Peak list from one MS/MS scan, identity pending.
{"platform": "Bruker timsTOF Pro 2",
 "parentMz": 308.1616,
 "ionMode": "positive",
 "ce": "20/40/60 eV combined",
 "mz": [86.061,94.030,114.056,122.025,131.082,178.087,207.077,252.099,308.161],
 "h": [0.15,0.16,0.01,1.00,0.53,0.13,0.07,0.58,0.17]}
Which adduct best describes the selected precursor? [M+H]+
Monoisotopic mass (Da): 307.1532
Which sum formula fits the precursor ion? C15H22N3O4+
Label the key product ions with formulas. 252.099 C11H14N3O4+; 131.082 C5H11N2O2+; 122.025 C6H4NO2+
Annotation, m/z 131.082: C5H11N2O2+
What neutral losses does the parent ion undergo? C4H8 (butene) to 252.099
Molecular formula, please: C15H21N3O4
Calc. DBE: 7
Which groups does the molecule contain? amide; pyridine; morpholine
Structure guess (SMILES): CC(C)COc1ccc(C(=O)N2CCOC(C(N)=O)C2)cn1
